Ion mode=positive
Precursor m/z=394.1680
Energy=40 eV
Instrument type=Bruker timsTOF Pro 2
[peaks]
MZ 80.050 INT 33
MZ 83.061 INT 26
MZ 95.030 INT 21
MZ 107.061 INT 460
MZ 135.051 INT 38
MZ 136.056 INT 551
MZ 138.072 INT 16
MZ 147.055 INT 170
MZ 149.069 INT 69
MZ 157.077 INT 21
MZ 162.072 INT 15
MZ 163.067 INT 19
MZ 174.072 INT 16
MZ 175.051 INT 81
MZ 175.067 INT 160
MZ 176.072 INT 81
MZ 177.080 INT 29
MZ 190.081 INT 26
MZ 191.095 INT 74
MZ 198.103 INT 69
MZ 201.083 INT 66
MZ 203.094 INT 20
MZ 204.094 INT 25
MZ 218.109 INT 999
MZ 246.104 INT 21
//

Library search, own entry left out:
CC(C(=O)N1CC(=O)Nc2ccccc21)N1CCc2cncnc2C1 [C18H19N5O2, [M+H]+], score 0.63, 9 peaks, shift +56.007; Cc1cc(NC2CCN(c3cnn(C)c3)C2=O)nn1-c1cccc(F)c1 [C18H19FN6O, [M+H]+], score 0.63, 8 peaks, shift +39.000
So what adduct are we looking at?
[M+H]+
Theoretical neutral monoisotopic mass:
393.1601
Candidate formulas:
C18H29F2NO2S2 (-0.1 ppm), C21H20FN5O2 (+1.6 ppm), C17H25F2NO7 (+2.1 ppm), C11H26F2N5O6P (+4.7 ppm), C10H26Cl2FN9O2 (+9.3 ppm); 101 CHNOPSFCl formulas within 10 ppm
Formula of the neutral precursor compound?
C21H20FN5O2
Label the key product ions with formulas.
218.109 C12H13FN3+, 147.055 C8H7N2O+, 107.061 C6H7N2+
Neutral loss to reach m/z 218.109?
C9H8N2O2
Canonical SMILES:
c1cccc(-n2ncc(NC(C)c3nc(-c4ccc(OC)cc4)no3)c2C)c1F
